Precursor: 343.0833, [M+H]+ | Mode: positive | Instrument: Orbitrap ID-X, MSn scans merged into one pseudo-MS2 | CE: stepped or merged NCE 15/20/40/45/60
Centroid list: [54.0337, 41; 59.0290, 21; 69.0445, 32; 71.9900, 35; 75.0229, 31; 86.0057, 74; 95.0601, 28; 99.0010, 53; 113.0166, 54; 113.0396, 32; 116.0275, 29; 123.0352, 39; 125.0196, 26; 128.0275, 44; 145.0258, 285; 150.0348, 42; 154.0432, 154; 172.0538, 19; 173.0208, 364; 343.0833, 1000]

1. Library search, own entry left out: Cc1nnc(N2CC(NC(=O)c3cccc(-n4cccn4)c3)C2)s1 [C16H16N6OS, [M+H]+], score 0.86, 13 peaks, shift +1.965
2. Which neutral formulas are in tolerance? C14H13F3N4OS (-0.6 ppm), C19H10N4O3 (+2.1 ppm), C17H15N2O4P (-2.7 ppm); 51 CHNOPSFCl formulas within 5 ppm
3. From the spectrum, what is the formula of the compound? C14H13F3N4OS
4. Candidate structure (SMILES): Cc1nnc(N2CC(NC(=O)c3ccccc3C(F)(F)F)C2)s1
